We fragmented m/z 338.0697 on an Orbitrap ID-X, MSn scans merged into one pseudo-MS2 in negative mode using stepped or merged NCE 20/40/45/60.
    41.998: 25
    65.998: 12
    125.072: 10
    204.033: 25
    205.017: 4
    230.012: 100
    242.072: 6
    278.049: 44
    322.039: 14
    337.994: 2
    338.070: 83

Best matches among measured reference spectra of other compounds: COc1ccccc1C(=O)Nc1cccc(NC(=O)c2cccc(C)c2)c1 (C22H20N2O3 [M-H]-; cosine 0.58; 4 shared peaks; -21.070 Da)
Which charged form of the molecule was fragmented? [M-H]-
Which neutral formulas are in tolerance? C18H14ClN3O2 (-1.4 ppm), C10H17F4NO5S (+1.8 ppm), C10H11FN9O2P (+3.7 ppm); 40 CHNOPSFCl formulas within 5 ppm
Elemental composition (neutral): C18H14ClN3O2
Assign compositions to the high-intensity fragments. 278.049 C16H9ClN3-, 230.012 C11H5ClN3O-, 41.998 CNO-
Title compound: N-[2-(4-chlorophenyl)pyrimidin-5-yl]-2-methoxybenzamide
What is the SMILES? COc1ccccc1C(=O)Nc1cnc(-c2ccc(Cl)cc2)nc1
